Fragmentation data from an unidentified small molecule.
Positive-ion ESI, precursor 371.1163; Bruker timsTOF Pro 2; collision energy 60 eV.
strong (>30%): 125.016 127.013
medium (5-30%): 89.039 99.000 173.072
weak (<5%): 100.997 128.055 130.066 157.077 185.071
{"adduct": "[M+H]+", "precursor_ion": "C20H20ClN2O3+", "diagnostic_ions": "125.016 = chlorobenzyl", "formula": "C20H19ClN2O3", "rdbe": "12", "groups": "alcohol; benzene ring; aryl chloride", "smiles": "O=c1ccc(-c2ccccc2)nn1CC(O)COCc1ccccc1Cl"}
